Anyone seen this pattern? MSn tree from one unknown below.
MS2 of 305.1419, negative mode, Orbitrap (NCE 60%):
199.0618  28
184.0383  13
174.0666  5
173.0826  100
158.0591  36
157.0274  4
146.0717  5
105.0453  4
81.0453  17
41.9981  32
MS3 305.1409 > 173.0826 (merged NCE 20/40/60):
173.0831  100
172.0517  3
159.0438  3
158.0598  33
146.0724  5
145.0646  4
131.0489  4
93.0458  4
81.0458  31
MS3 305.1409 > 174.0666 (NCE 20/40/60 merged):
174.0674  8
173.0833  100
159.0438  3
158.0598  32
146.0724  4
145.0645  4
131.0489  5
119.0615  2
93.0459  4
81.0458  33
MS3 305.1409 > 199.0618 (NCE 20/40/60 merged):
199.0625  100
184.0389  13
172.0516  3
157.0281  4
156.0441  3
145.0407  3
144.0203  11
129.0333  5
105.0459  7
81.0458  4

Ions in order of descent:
C18H17N4O- -(C9H8O)-> C9H9N4-
C18H17N4O- -(C8H10)-> C10H7N4O-
1. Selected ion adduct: [M-H]-
2. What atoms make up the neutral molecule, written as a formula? C18H18N4O
3. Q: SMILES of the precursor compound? Cc1ccc(C)c(C(=O)Nc2ccc(-n3ccnc3C)nc2)c1
